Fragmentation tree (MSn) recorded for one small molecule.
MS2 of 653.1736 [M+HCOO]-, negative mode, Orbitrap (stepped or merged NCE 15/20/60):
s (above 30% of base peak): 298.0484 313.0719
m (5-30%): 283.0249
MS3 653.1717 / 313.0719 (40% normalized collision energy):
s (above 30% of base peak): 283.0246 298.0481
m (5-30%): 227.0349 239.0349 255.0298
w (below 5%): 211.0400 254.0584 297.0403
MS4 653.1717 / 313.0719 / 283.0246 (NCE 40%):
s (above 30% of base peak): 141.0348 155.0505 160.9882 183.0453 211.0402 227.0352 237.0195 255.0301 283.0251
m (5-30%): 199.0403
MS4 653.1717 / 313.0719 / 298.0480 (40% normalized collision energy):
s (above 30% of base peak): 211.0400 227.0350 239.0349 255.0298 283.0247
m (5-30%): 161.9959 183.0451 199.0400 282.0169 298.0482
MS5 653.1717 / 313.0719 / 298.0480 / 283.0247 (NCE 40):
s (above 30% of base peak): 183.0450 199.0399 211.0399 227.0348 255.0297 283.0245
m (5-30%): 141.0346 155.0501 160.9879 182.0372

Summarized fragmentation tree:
C29H33O17-, minus C12H20O11 gives C17H13O6-, minus C2H6 gives C15H7O6-
C29H33O17-, minus C12H20O11 gives C17H13O6-, minus CH3 gives C16H10O6-, minus CH3 gives C15H7O6-
Molecular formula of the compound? C28H32O15. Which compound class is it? Phenylpropanoids and polyketides > Isoflavonoids. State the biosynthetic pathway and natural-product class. Shikimates and Phenylpropanoids > Isoflavonoids. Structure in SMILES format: COc1ccc(-c2coc3cc(OC4OC(COC5OCC(O)C(O)C5O)C(O)C(O)C4O)c(OC)c(O)c3c2=O)cc1. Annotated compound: Kakkalide. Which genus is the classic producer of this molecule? Pueraria.
